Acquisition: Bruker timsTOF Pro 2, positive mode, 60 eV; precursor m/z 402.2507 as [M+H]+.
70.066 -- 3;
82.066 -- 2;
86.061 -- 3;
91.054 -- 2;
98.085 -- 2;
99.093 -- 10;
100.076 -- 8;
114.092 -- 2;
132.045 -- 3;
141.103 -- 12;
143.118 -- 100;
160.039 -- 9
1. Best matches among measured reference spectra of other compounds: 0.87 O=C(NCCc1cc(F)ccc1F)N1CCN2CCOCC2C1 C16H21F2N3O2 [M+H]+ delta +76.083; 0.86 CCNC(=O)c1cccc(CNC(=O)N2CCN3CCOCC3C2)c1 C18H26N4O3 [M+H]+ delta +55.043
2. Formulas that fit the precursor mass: C21H31N5O3 (+1.8 ppm), C18H35N5O3S (-6.6 ppm), C16H29F2N9O (-7.2 ppm), C15H36FN5O4S (-9.4 ppm); 46 CHNOPSFCl formulas within 10 ppm
3. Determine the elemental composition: C21H31N5O3
4. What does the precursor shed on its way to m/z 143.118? C14H17N3O2
5. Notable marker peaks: 100.076 = methylene-morpholinium; 91.054 = benzyl/tropylium
6. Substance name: N-{[4-(4-methylpiperazine-1-carbonyl)phenyl]methyl}-octahydropyrazino[2,1-c][1,4]oxazine-8-carboxamide
7. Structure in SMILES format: CN1CCN(C(=O)c2ccc(CNC(=O)N3CCN4CCOCC4C3)cc2)CC1
